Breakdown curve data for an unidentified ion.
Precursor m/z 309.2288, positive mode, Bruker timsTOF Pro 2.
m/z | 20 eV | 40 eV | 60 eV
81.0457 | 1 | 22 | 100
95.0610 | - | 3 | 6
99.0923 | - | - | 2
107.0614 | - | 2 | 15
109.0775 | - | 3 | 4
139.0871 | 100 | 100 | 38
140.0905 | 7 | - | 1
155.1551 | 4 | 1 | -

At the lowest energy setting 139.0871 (C7H11N2O+) is the base peak; at the highest, 81.0457 (C4H5N2+) is.
{"adduct": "[M+H]+", "fragments": "139.0871 C7H11N2O+; 107.0614 C6H7N2+; 81.0457 C4H5N2+", "formula": "C16H28N4O2", "smiles": "COCCn1cc(CN2CCCNC(=O)C2CC(C)C)cn1", "name": "4-{[1-(2-methoxyethyl)-1H-pyrazol-4-yl]methyl}-3-(2-methylpropyl)-1,4-diazepan-2-one"}
